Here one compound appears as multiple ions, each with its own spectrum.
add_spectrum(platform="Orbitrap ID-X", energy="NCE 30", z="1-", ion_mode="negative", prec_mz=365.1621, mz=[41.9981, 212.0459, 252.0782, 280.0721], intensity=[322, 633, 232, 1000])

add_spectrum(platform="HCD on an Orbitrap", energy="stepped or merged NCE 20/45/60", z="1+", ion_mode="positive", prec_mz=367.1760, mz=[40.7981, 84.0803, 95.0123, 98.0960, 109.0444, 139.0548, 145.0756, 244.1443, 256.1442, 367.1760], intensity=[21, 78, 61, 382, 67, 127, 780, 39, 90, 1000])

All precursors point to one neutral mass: 366.1694 from 365.1621 as [M-H]-; 366.1687 from 367.1760 as [M+H]+.
{"formula": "C20H22N4O3", "fragments": "from the [M+H]+ precursor, 256.1442 C15H18N3O+; 145.0756 C9H9N2+; 98.0960 C6H12N+; 95.0123 C5H3O2+; 84.0803 C5H10N+", "smiles": "O=C(Cn1c(CNC(=O)c2ccco2)nc2ccccc21)N1CCCCC1"}
